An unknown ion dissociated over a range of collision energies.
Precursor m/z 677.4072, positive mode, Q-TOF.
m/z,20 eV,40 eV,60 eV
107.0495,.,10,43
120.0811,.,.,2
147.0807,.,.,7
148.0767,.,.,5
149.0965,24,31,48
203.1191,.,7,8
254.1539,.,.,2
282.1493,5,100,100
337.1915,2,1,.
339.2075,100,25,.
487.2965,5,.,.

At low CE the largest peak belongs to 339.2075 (C21H27N2O2+); by high CE, 282.1493 (C18H20NO2+) is largest.
Question: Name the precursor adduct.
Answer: [2M+H]+
Question: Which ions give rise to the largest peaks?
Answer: 339.2075 C21H27N2O2+; 282.1493 C18H20NO2+; 149.0965 C10H13O+; 107.0495 C7H7O+
Question: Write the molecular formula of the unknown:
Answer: C21H26N2O2
Question: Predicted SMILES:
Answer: C(C)COc1ccc(CNc2cc(C(=O)NC3CC3)ccc2C)cc1
